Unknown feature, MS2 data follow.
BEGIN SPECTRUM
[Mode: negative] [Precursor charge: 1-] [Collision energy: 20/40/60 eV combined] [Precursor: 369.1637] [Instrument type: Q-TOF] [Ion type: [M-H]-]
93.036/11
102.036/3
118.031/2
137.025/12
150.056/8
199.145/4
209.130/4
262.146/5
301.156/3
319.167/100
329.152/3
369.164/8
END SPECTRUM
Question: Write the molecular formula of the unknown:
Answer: C18H24F2N2O4
Question: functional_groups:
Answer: amide, alcohol, benzene ring
Question: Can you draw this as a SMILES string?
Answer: O=C(CNC(=O)c1ccccc1OC(F)F)NCC1(O)CCCCCC1
